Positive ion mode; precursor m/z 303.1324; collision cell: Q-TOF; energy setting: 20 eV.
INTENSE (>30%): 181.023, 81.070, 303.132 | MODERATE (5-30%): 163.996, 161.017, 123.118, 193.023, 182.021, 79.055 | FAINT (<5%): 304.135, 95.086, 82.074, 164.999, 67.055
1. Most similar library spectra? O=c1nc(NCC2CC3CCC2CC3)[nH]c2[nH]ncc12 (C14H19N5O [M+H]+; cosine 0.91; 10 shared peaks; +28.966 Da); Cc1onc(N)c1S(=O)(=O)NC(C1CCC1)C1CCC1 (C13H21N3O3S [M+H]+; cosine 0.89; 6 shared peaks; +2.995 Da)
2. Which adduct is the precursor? [M+H]+
3. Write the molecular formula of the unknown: C14H17F3N2O2
4. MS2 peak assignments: 193.023 C6H4F3N2O2+; 181.023 C5H4F3N2O2+; 163.996 C5HF3NO2+; 161.017 C5H3F2N2O2+; 123.118 C9H15+; 81.070 C6H9+
5. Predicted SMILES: O=C(NCC1(C2CCC2)CCC1)c1ncoc1C(F)(F)F
6. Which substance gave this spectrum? N-({[1,1'-bi(cyclobutane)]-1-yl}methyl)-5-(trifluoromethyl)-1,3-oxazole-4-carboxamide
